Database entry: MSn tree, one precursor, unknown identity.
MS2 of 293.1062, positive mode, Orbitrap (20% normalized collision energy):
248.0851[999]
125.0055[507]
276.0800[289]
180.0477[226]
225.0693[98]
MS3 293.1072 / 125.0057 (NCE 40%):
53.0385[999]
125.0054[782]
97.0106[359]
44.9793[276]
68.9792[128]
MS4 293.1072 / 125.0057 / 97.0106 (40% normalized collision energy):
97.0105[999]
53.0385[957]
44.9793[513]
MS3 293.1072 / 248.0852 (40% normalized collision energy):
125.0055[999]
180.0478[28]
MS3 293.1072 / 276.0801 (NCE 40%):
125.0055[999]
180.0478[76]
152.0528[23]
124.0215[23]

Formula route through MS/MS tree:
C13H17N4O2S+, minus C7H12N4O gives C6H5OS+, minus CO gives C5H5S+
C13H17N4O2S+, minus CH3NO gives C12H14N3OS+
C13H17N4O2S+, minus H3N gives C13H14N3O2S+
1. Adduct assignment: [M+H]+
2. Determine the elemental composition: C13H16N4O2S
3. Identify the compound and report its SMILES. Cc1csc(C(=O)NC(C)(Cn2cccn2)C(N)=O)c1
